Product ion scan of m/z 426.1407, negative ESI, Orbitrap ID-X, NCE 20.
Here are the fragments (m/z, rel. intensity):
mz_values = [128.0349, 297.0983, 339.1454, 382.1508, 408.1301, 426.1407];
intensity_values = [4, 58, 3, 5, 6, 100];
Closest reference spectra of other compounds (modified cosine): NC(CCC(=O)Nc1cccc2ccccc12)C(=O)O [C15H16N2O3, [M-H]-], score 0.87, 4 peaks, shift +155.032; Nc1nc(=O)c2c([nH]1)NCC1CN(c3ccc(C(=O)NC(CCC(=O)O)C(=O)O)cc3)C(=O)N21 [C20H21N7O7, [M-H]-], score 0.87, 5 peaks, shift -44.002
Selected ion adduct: [M-H]-
Monoisotopic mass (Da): 427.1492
Formulas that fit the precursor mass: C21H22FN5O2S (+0.4 ppm), C11H26ClF3N7O3P (+1.0 ppm), C20H21N5O6 (-2.8 ppm); 88 CHNOPSFCl formulas within 5 ppm
Molecular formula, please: C20H21N5O6
Q: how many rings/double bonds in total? 13
What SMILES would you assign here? Nc1nc(=O)c2c(CCc3ccc(C(=O)NC(CCC(=O)O)C(=O)O)cc3)c[nH]c2[nH]1
